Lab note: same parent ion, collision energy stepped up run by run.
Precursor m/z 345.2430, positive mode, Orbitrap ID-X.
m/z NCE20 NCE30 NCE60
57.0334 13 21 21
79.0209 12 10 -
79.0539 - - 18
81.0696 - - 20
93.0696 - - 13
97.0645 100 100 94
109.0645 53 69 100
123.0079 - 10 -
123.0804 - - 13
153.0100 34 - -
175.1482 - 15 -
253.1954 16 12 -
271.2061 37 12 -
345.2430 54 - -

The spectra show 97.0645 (C6H9O+) as the strongest signal at low energy, with 109.0645 (C7H9O+) taking its place at high energy.
{"adduct": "[M+H]+", "fragments": "271.2061 C19H27O+, 253.1954 C19H25+, 175.1482 C13H19+, 123.0804 C8H11O+, 109.0645 C7H9O+, 97.0645 C6H9O+, 93.0696 C7H9+, 81.0696 C6H9+", "formula": "C22H32O3", "name": "testosterone propionate", "smiles": "CCC(=O)OC1CCC2C3CCC4=CC(=O)CCC4(C)C3CCC12C"}
